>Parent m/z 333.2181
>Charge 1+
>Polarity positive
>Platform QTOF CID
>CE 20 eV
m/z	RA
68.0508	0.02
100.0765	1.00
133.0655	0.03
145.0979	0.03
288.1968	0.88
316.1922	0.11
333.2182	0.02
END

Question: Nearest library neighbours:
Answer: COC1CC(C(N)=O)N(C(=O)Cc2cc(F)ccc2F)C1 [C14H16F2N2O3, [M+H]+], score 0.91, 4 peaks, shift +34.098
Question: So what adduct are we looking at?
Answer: [M+H]+
Question: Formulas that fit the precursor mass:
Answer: C19H28N2O3 (+2.5 ppm), C18H33ClO3 (-3.0 ppm), C16H29F5O (-9.1 ppm); 19 CHNOPSFCl formulas within 10 ppm
Question: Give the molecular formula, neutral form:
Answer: C19H28N2O3
Question: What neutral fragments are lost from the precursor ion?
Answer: H3N (ammonia) to 316.1922; CH3NO (formamide (or NH3 + CO)) to 288.1968
Question: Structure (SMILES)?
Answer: CC(C)(C)c1ccc(CCC(=O)N2CC(OC)CC2C(N)=O)cc1
